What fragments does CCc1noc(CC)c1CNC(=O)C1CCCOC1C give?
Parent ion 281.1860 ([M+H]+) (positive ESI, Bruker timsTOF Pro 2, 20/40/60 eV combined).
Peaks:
# >30%
110.0606 [C6H8NO+],126.0916 [C7H12NO+],127.0758 [C7H11O2+],138.0917 [C8H12NO+]
# 5-30%
82.0662 [C5H8N+],99.0811 [C6H11O+],144.1020 [C7H14NO2+],156.1025 [C8H14NO2+],281.1866 [C15H25N2O3+]
# <5%
80.0499 [C5H6N+],110.0971 [C7H12N+],155.1183 [C8H15N2O+]
Ion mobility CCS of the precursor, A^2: 169.1
